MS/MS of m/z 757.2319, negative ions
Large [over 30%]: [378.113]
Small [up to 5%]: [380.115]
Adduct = [2M-H]-
Neutral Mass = 379.1202
Formula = C17H21N3O5S
Precursor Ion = C34H41N6O10S2-
Instrument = Bruker timsTOF Pro 2
Collision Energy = 40 eV
Ccs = 255.6
